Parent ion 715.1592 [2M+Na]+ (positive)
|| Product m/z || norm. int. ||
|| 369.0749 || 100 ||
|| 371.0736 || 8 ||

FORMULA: C14H14N6O3S
PRECURSOR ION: C28H28N12NaO6S2+
INSTRUMENT: Bruker timsTOF Pro 2
COLLISION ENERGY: 20 eV
CCS: 242.6
